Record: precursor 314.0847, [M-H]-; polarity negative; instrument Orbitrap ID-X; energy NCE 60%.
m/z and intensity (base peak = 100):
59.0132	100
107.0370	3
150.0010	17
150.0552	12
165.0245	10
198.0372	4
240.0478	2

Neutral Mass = 315.0929
Precursor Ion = C17H16NO3S-
Fragments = 198.0372 C12H8NS-; 165.0245 C8H7NOS-; 150.0010 C7H4NOS-; 59.0132 C2H3O2-
Diagnostic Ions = 59.0132 = acetate or sugar cross-ring ion
Formula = C17H17NO3S
Rdbe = 10
Groups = ester, amide, benzene ring
Smiles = CC(=O)Nc1ccc(Sc2ccccc2COC(C)=O)cc1
